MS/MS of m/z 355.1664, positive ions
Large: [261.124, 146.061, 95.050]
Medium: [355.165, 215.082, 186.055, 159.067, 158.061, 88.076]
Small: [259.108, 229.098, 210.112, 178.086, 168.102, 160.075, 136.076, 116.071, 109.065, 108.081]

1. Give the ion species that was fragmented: [M+H]+
2. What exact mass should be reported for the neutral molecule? 354.1580
3. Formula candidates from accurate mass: C20H22N2O4 (+3.3 ppm), C14H23N6O3P (+6.2 ppm), C10H24Cl2N10 (+8.1 ppm), C10H26N8O2S2 (-8.2 ppm); 64 CHNOPSFCl formulas within 10 ppm
4. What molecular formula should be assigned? C20H22N2O4
5. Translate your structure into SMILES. COCCN(Cc1ccc(C)o1)C(=O)Cn1ccc(=O)c2ccccc21
6. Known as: N-(2-methoxyethyl)-N-[(5-methylfuran-2-yl)methyl]-2-(4-oxo-1,4-dihydroquinolin-1-yl)acetamide
7. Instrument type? Bruker timsTOF Pro 2
8. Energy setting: 40 eV
9. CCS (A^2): 183.9
